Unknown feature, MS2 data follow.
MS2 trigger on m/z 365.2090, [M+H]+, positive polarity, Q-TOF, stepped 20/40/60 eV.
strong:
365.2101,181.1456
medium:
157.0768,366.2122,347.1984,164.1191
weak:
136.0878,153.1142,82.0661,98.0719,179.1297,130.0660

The [M+H]+ assignment implies a neutral mass of 365.2090 - 1.0073 = 364.2017 Da.
The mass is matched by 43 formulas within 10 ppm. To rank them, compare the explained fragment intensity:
C20H24N6O +1.5 ppm, 87%
C17H25FN6O2 -1.6 ppm, 87%
C18H29N4O2P -3.0 ppm, 87%
C19H29ClN4O -3.5 ppm, 82%
C17H28N6OS -7.7 ppm, 82%
Tied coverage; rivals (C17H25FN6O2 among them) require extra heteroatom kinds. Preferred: C20H24N6O, +1.5 ppm, RDBE 12.
Peak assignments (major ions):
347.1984 C20H23N6+, loss of water (H2O)
181.1456 C9H17N4+, loss of C11H8N2O
164.1191 C9H14N3+, loss of C11H11N3O
157.0768 C10H9N2+, loss of C10H16N4O
136.0878 C7H10N3+, loss of C13H15N3O
Fragment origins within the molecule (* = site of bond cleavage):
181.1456 *N1CCC(c2nncn2CC)CC1
164.1191 *CCC(CC*)c1nncn1CC
157.0768 *Cc1ccc(-n2cccn2)cc1
The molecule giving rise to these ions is CCn1cnnc1C1CCN(C(=O)Cc2ccc(-n3cccn3)cc2)CC1 (C20H24N6O).
